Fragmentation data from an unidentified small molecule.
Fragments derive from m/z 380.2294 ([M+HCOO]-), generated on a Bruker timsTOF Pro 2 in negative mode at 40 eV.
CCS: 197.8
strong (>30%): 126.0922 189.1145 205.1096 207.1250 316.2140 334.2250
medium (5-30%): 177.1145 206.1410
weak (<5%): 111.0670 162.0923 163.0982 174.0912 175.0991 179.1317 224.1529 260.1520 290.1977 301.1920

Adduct [M+HCOO]- -> M = 380.2294 - 44.9982 = 335.2312 Da
Within 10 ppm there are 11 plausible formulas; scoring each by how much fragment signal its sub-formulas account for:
C16H33NO6 +1.2 ppm, 99%
C17H29N5O2 -2.8 ppm, 100%
C15H34N3O3P -7.7 ppm, 99%
C16H34ClN3O2 -8.2 ppm, 99%
The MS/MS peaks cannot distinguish C17H29N5O2 from C16H33NO6. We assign C17H29N5O2 (-2.8 ppm error, RDBE 6).
Main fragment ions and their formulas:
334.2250 C17H28N5O2-, loss of formic acid from the adduct (CH2O2)
316.2140 C17H26N5O-, loss of CH4O3
207.1250 C10H15N4O-, loss of C8H15NO3
205.1096 C10H13N4O-, loss of C8H17NO3
126.0922 C7H12NO-, loss of C11H18N4O3
Output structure CN(C)c1nnc(C2CC(O)C(CNC(=O)C3CC(C)(C)C3)C2)[nH]1, formula C17H29N5O2.
